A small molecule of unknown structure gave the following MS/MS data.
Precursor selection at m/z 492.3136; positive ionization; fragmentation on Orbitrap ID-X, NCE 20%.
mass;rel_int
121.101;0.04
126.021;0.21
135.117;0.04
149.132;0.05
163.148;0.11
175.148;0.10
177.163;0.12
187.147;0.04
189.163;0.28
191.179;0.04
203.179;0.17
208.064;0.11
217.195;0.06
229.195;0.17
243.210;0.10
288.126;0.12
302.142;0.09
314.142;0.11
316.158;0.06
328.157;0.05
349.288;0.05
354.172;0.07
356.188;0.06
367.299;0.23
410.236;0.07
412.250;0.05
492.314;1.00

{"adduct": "[M+H-2H2O]+", "neutral_mass": "527.3281", "precursor_ion": "C28H46NO4S+", "fragments": "367.299 C26H39O+, 189.163 C14H21+, 126.021 C2H8NO3S+", "formula": "C28H49NO6S", "smiles": "CCC1C(O)C2C3CCC(C(C)CCC(=O)NCCS(=O)(=O)O)C3(C)CCC2C2(C)CCC(O)CC12", "name": "Tauro-Obeticholic acid"}
